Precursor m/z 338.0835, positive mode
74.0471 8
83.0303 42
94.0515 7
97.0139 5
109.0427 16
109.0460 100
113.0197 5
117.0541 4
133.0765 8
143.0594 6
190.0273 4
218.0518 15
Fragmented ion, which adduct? [M+Na]+. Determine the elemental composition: C14H18FNO4S. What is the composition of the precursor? C14H18FNNaO4S+. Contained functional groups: amide, sulfone, benzene ring, aryl fluoride. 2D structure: S(=O)(=O)(CC(=O)NCC1CCCO1)Cc1ccc(F)cc1. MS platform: Bruker timsTOF Pro 2. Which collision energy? 60 eV. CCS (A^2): 172.8.
